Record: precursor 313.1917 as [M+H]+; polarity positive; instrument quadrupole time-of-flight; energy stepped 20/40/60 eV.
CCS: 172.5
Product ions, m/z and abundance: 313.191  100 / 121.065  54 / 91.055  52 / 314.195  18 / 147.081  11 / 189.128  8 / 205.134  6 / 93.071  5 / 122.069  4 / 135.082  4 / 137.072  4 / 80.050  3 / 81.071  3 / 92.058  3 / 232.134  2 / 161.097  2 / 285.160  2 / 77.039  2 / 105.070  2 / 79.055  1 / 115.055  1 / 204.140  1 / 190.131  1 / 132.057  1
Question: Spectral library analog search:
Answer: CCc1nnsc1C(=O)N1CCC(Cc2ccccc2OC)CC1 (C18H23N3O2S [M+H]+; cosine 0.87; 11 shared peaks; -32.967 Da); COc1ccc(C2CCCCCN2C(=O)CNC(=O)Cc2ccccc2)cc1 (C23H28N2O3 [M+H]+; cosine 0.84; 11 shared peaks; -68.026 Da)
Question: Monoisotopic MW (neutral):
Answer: 312.1838
Question: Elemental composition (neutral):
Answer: C19H24N2O2
Question: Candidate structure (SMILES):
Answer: COc1ccccc1CC1CCCN(C(=O)C2(C#N)CCC2)C1
